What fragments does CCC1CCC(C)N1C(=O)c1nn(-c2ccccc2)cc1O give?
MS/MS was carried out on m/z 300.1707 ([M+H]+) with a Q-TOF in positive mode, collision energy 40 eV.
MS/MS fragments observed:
+++ (above 30% of base peak): 187.0508. ++ (5-30%): 104.0498 114.1282. + (below 5%): 77.0386 97.1015 132.0447.
